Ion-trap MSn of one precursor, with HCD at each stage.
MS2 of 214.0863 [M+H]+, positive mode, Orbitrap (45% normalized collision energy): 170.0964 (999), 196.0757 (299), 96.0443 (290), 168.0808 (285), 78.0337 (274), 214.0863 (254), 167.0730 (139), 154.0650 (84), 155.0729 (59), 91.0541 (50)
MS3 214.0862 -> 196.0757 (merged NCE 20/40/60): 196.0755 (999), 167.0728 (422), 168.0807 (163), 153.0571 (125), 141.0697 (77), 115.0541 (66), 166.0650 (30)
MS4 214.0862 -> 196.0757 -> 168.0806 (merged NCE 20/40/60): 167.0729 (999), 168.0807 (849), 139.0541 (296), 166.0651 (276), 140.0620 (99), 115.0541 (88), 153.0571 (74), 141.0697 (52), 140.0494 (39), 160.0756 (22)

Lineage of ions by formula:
C13H12NO2+ -(H2O)-> C13H10NO+ -(CO)-> C12H10N+
formula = C13H11NO2
smiles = Cc1c(C(=O)O)cccc1-c1ccccn1
